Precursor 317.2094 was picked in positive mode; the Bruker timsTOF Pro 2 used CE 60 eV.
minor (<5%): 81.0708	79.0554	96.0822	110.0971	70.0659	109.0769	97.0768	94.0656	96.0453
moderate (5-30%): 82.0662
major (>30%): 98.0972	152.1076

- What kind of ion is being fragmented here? [M+H]+
- Formula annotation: C16H24N6O
- Rings/DBs: 8
- Structure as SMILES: Cc1cc(C)n(CC2CCCCN2C(=O)CCn2ccnn2)n1
